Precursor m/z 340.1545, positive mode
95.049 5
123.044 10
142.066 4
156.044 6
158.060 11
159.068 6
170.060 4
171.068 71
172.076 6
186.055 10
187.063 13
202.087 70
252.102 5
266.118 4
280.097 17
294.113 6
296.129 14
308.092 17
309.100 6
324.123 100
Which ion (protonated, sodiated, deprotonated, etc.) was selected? [M+H]+
Candidate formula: C20H21NO4
Candidate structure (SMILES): COc1ccc(Cc2nccc3cc(OC)c(OC)cc23)cc1OC
Identify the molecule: papaverine
Which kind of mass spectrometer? Orbitrap ID-X
Collision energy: NCE 60
